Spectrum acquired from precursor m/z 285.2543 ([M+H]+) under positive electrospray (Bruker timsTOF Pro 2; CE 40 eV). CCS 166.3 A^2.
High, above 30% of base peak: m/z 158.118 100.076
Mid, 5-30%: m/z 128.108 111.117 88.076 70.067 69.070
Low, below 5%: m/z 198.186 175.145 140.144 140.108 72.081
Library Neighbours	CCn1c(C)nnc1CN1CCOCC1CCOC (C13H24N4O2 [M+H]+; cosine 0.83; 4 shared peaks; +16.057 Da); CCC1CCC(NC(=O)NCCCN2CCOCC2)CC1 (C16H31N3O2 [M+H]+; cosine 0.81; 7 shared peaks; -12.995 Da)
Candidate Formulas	C16H32N2O2 (+2.3 ppm)
Formula	C16H32N2O2
Precursor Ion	C16H33N2O2+
Fragments	198.186 C12H24NO+, 158.118 C8H16NO2+, 128.108 C7H14NO+, 111.117 C8H15+, 100.076 C5H10NO+, 88.076 C4H10NO+, 70.067 C4H8N+, 69.070 C5H9+
Diagnostic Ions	100.076 = methylene-morpholinium
Smiles	CC1CCC(NCC(C)(O)CN2CCOCC2)C(C)C1
